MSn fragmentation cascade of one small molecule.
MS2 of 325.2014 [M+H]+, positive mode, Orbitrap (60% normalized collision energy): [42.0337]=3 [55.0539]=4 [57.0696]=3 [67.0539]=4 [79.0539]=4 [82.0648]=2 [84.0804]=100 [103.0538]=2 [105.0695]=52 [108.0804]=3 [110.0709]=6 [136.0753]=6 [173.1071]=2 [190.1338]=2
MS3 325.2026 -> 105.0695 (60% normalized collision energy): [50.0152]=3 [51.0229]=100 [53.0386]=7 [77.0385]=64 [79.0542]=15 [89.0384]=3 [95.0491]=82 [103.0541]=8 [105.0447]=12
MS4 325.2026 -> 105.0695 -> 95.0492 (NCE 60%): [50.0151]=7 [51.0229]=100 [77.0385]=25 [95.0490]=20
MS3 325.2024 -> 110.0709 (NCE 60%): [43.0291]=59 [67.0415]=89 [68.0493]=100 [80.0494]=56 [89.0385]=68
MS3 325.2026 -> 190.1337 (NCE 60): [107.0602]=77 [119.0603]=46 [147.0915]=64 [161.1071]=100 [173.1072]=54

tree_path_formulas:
C19H25N4O+ -(C11H16N4O)-> C8H9+
C19H25N4O+ -(C14H17NO)-> C5H8N3+
FORMULA	C19H24N4O
SMILES	CC=Cc1cn(C2CN(C(=O)C(C)c3ccccc3)CC2C)nn1
